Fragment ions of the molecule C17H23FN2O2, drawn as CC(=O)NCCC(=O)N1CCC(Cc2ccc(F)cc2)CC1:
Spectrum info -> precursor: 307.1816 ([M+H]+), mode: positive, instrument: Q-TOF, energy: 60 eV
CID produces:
large (>30%): 109.045 [C7H6F+]
medium (5-30%): 72.045 [C3H6NO+]	135.061 [C9H8F+]	149.077 [C10H10F+]	194.134 [C12H17FN+]
small (<5%): 83.029	84.081 [C5H10N+]	115.054 [C9H7+]
